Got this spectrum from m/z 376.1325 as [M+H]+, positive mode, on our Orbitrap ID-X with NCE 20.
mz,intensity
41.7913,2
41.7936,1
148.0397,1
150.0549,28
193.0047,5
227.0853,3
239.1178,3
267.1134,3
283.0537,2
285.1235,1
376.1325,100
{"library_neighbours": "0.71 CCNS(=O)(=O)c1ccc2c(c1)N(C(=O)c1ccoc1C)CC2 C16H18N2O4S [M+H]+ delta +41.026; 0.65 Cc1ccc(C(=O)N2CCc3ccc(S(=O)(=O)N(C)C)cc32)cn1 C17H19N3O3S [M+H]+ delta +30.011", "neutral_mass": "375.1253", "formula": "C18H21N3O4S", "fragments": "150.0549 C8H8NO2+", "rdbe": "10", "name": "N-ethyl-1-[2-(5-methoxypyridin-2-yl)acetyl]-2,3-dihydro-1H-indole-6-sulfonamide", "smiles": "CCNS(=O)(=O)c1ccc2c(c1)N(C(=O)Cc1ccc(OC)cn1)CC2"}
